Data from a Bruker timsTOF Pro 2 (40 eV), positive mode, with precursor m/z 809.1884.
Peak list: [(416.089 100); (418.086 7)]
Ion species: [2M+Na]+. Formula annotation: C20H16ClN5O2.
